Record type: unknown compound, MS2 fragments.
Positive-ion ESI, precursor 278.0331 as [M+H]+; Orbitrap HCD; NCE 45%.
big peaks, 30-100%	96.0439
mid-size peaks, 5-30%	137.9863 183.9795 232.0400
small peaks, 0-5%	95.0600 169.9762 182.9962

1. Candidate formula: C12H8ClN3O3
2. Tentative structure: O=C(Nc1ccncc1)c1cc([N+](=O)[O-])ccc1Cl
